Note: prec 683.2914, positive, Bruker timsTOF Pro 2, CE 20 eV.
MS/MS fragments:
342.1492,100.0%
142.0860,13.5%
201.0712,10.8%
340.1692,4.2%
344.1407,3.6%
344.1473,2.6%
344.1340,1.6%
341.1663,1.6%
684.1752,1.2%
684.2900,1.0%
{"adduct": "[2M+H]+", "neutral_mass": "341.1409", "formula": "C15H23N3O4S", "fragments": "142.0860 C7H12NO2+", "smiles": "CC(C)C(NC(C)=O)C(=O)NCc1cccc(S(=O)(=O)NC)c1"}
